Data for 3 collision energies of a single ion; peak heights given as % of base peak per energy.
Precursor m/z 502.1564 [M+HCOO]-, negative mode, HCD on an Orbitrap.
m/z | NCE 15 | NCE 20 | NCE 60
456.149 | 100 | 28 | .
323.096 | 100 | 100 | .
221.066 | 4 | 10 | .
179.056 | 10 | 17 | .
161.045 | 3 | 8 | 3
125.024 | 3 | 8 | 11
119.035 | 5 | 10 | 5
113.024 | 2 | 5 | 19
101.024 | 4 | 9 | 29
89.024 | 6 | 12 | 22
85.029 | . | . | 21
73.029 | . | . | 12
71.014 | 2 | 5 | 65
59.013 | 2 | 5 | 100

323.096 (C12H19O10-) is most intense at low collision energy but is overtaken by 59.013 (C2H3O2-) at high collision energy.
Fragments: 456.149 C20H26NO11-, 323.096 C12H19O10-, 179.056 C6H11O6-, 125.024 C6H5O3-, 113.024 C5H5O3-, 101.024 C4H5O3-, 89.024 C3H5O3-, 85.029 C4H5O2-
Formula: C20H27NO11
Class: Carbohydrates and carbohydrate conjugates
Smiles: N#CC(OC1OC(COC2OC(CO)C(O)C(O)C2O)C(O)C(O)C1O)c1ccccc1
